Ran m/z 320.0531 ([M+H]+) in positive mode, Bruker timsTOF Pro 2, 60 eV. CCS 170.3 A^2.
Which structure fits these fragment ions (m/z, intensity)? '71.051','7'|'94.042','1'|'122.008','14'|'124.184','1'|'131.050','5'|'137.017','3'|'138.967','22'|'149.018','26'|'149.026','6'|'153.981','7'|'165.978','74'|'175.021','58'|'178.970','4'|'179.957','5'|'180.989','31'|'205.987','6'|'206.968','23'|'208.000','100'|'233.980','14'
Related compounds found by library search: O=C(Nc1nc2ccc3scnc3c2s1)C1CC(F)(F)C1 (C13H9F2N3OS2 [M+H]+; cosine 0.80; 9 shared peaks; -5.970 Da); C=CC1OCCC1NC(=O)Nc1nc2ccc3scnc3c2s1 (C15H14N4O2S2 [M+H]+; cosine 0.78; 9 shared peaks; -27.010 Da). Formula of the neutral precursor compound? C14H13N3O2S2. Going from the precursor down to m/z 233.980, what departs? C5H10O. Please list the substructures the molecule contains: amide, benzene ring, thiazole. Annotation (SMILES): O=C(CC1CCCO1)Nc1nc2ccc3scnc3c2s1. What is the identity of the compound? N-{3,10-dithia-5,12-diazatricyclo[7.3.0.0,2,6]dodeca-1(9),2(6),4,7,11-pentaen-4-yl}-2-(oxolan-2-yl)acetamide.
